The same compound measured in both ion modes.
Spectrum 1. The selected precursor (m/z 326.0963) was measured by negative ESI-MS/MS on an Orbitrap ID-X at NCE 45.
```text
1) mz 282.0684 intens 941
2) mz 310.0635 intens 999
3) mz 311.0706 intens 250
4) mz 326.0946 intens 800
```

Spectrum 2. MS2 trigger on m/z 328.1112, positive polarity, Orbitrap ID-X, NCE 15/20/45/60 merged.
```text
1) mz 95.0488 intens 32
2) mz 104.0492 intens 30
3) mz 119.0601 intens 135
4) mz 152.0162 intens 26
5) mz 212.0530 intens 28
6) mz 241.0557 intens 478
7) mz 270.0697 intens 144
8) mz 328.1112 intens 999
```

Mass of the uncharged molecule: 327.1036 from 326.0963 as [M-H]-, 327.1039 from 328.1112 as [M+H]+.
FORMULA	C17H17N3O2S
FRAGMENTS	from the [M-H]- precursor, 311.0706 C16H13N3O2S-, 310.0635 C16H12N3O2S-, 282.0684 C15H12N3OS-
SMILES	CC1(C)Cc2c(sc3nc(-c4ccccc4)n(N)c(=O)c23)CO1
NAME	3-amino-6,6-dimethyl-2-phenyl-3,5,6,8-tetrahydro-4H-pyrano[4',3':4,5]thieno[2,3-d]pyrimidin-4-one
